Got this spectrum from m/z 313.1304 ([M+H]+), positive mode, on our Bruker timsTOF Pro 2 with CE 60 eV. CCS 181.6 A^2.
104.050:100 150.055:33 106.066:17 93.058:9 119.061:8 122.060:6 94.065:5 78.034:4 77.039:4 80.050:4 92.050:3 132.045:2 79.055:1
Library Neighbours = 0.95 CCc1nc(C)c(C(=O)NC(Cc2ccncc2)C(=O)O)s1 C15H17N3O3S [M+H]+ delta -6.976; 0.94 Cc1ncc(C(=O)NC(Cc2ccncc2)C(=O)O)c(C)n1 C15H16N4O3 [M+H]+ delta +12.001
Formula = C16H16N4O3
Smiles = O=C(NC(Cc1ccncc1)C(=O)O)c1ccnc(C2CC2)n1
